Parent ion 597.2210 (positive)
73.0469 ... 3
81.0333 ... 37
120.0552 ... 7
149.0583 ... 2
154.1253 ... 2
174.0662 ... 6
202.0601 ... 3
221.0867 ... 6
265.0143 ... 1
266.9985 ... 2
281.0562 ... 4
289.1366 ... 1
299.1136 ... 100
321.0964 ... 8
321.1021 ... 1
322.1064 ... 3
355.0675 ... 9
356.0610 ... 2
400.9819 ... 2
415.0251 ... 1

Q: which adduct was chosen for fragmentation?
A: [2M+H]+
Q: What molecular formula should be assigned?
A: C15H14N4O3
Q: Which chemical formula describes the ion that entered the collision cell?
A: C30H29N8O6+
Q: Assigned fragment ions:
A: 299.1136 C15H15N4O3+; 202.0601 C10H8N3O2+; 174.0662 C9H8N3O+; 120.0552 C6H6N3+; 81.0333 C5H5O+
Q: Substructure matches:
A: amide, pyridine, furan
Q: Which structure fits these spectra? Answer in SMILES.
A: O=C(CCc1nc(-c2ccccn2)no1)NCc1ccco1
Q: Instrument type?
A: Bruker timsTOF Pro 2
Q: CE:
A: 20/40/60 eV combined
